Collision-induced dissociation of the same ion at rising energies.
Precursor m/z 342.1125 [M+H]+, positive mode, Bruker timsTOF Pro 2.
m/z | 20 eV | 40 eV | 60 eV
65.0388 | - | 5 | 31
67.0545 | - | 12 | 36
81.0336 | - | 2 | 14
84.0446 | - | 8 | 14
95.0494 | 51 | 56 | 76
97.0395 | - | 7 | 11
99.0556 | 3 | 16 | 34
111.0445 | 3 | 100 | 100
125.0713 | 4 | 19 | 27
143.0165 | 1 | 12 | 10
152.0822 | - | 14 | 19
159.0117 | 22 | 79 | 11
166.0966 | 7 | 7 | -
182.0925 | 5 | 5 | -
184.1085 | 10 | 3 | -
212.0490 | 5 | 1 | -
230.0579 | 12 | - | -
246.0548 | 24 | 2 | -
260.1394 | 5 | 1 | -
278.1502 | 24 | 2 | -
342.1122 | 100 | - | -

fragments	246.0548 C8H12N3O4S+; 230.0579 C8H12N3O3S+; 184.1085 C8H14N3O2+; 159.0117 C6H7O3S+; 152.0822 C7H10N3O+; 143.0165 C6H7O2S+; 125.0713 C6H9N2O+; 99.0556 C4H7N2O+
formula	C14H19N3O5S
smiles	C1CN(S(=O)(=O)c2cc(C)oc2C)CC(c2nnc(CC)o2)O1
